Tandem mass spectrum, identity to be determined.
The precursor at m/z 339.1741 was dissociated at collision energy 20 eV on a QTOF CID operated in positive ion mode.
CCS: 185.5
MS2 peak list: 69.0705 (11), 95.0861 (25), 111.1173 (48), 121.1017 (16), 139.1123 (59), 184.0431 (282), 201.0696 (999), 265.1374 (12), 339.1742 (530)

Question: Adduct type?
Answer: [M+H]+
Question: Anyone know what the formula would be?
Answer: C17H26N2O3S
Question: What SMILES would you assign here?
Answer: C1CCC(CC(=O)NCc2nc(CC(=O)OCC)cs2)C(C)C1
